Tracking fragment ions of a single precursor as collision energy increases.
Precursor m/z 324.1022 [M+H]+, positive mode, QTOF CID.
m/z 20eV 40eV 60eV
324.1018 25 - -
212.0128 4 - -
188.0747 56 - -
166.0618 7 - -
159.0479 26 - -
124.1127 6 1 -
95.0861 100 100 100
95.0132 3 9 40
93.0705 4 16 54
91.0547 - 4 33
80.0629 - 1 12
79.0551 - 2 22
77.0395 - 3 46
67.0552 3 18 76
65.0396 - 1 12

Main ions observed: 188.0747 C8H14NO2S+, 159.0479 C7H11O2S+, 95.0861 C7H11+, 93.0705 C7H9+, 80.0629 C6H8+, 79.0551 C6H7+, 67.0552 C5H7+, 65.0396 C5H5+. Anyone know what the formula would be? C14H17N3O4S. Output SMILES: O=S(=O)(NCc1noc(-c2ccco2)n1)C1C2CCCCC21.
